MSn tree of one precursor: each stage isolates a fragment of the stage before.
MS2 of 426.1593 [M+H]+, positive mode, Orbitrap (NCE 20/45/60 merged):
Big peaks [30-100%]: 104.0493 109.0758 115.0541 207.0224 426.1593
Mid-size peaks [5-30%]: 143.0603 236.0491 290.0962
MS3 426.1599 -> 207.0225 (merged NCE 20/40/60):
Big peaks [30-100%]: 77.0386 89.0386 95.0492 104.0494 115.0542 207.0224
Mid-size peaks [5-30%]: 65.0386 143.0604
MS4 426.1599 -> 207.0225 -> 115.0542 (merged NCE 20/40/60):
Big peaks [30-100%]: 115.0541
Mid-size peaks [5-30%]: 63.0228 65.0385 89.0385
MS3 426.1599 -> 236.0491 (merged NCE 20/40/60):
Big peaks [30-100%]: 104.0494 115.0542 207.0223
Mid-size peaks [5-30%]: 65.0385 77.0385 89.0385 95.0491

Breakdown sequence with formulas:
C21H24N5O3S+ -(C12H17N3O)-> C9H7N2O2S+
C21H24N5O3S+ -(C11H14N2O)-> C10H10N3O2S+
Suggest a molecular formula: C21H23N5O3S
In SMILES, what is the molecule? Cc1ccc(NC(=O)C2CCCN(S(=O)(=O)c3cnn(-c4ccccc4)c3)C2)nc1
